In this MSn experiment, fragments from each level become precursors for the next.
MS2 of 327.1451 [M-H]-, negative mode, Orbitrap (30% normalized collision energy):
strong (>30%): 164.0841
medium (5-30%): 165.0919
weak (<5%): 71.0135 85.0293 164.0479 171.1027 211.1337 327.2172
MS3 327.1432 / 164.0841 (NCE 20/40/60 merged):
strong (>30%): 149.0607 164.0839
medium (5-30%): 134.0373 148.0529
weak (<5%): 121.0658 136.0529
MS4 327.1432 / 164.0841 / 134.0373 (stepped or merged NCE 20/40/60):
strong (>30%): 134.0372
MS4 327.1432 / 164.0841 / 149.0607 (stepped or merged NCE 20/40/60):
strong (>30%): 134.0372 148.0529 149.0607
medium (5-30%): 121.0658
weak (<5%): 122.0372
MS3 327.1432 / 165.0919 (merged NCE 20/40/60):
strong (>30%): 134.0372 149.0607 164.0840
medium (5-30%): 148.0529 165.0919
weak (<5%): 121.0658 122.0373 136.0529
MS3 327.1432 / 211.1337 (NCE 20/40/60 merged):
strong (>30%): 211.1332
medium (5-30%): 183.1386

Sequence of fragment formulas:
C16H23O7-, minus C6H11O5 gives C10H12O2-, minus C2H6 gives C8H6O2-
C16H23O7-, minus C6H11O5 gives C10H12O2-, minus CH3 gives C9H9O2-
C16H23O7-, minus C6H10O5 gives C10H13O2-
C16H23O7-, minus C4H4O4 gives C12H19O3-
Formula: C16H24O7
Class: Organic oxygen compounds > Organooxygen compounds > Carbohydrates and carbohydrate conjugates
Smiles: Cc1cc(O)c(C(C)C)cc1OC1OC(CO)C(O)C(O)C1O
Name: Zataroside B
Main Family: Lamiaceae
